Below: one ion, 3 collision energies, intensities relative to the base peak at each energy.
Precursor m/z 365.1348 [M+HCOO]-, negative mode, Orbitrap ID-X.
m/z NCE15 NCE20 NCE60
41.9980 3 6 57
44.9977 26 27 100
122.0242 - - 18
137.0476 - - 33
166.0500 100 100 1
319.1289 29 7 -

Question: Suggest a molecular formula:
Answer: C16H20N2O5
Question: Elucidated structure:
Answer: COc1cccc(NC(=O)NCC(C)(O)c2ccco2)c1OC
